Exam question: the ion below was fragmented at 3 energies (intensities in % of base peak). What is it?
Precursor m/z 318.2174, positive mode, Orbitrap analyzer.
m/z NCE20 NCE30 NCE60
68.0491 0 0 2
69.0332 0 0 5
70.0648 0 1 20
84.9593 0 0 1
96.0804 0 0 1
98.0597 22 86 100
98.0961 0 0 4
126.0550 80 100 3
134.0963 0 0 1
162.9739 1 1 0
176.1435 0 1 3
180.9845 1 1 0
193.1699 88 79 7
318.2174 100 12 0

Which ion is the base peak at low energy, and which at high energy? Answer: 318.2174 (C18H28N3O2+) and 98.0597 (C5H8NO+), respectively.
adduct	[M+H]+
formula	C18H27N3O2
smiles	C1CCCCC12C1CCCCC1=NN2C(=O)CN1CCCC1=O
